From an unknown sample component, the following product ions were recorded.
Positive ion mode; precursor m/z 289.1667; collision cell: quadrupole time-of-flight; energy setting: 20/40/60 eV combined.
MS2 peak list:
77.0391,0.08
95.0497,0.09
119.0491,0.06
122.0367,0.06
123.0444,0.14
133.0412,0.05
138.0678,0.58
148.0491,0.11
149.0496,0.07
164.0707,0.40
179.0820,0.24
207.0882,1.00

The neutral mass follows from [M+H]+ as 289.1667 - 1.0073 = 288.1594 Da.
A 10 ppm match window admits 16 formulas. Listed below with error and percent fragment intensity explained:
C8H20N10S +0.4 ppm, 96%
C15H20N4O2 +2.8 ppm, 96%
C10H21ClN8 +5.7 ppm, 92%
C14H24O6 +7.4 ppm, 72%
C8H17FN10O +8.1 ppm, 96%
In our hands C15H20N4O2 and C8H20N10S covered the product ions equally; we went with C15H20N4O2 (+2.8 ppm, RDBE 8).
Here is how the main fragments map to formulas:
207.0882 C9H11N4O2+, loss of C6H10
123.0444 C7H7O2+, loss of C8H14N4
119.0491 C8H7O+, loss of C7H14N4O
95.0497 C6H7O+, loss of C9H14N4O
77.0391 C6H5+, loss of C9H16N4O2; phenyl
The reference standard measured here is 5-(3,4-dimethoxyphenyl)-2-[(1-methylcyclobutyl)methyl]-2H-1,2,3,4-tetrazole, C15H20N4O2, COc1ccc(-c2nnn(CC3(C)CCC3)n2)cc1OC.
